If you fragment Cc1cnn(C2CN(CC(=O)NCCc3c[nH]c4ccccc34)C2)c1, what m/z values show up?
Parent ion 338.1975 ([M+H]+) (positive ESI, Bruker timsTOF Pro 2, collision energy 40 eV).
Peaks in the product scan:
**Strong [>30%]** 144.081
**Medium [5-30%]** 139.087 156.081
**Weak [<5%]** 117.070 121.076 127.055 130.066 143.073
